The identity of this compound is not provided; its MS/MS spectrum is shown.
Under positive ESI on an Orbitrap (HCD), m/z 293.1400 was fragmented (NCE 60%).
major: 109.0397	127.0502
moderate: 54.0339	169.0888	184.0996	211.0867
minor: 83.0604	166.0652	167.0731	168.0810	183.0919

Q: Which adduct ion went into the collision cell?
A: [M+H]+
Q: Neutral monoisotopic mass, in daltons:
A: 292.1324
Q: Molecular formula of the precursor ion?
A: C17H17N4O+
Q: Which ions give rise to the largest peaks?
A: 211.0867 C13H11N2O+, 184.0996 C12H12N2+, 109.0397 C5H5N2O+
Q: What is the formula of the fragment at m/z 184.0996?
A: C12H12N2+
Q: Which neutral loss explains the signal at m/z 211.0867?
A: C4H6N2
Q: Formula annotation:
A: C17H16N4O
Q: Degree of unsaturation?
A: 12
Q: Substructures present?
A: amide, benzene ring, pyridine, pyrazole
Q: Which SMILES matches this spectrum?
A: Cn1ccc(C(=O)Nc2ccc(Cc3ccncc3)cc2)n1
